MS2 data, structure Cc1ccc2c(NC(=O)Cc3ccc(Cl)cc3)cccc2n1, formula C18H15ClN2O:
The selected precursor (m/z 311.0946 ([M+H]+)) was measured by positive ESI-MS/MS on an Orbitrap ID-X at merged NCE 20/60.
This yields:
# mass/charge  Intensity
311.0945  100
159.0915  72
158.0838  20
160.0755  11
185.0710  7
125.0150  5
131.0727  3
